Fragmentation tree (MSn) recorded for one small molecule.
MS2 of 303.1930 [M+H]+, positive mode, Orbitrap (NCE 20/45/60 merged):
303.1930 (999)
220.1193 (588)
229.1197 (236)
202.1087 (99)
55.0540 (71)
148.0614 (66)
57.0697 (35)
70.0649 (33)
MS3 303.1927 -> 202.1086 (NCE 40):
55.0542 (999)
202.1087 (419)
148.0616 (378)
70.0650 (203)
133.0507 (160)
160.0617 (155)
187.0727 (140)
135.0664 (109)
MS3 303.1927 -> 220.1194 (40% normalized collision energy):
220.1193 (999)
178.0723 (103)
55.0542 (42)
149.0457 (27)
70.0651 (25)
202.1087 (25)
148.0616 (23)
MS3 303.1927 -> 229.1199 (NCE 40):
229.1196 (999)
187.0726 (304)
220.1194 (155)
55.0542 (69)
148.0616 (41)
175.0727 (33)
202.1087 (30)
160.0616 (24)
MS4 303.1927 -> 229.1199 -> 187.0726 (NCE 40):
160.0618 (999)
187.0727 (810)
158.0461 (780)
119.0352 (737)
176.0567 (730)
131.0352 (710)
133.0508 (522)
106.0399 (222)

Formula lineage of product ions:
C15H23N6O+ -(C5H11NO)-> C10H12N5+
C15H23N6O+ -(C5H9N)-> C10H14N5O+
C15H23N6O+ -(C4H10O)-> C11H13N6+ -(C3H6)-> C8H7N6+
Based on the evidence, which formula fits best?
C15H22N6O
Structure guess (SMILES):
CC(C)CNC(=O)c1nc(N2CCCC2)c2cnn(C)c2n1
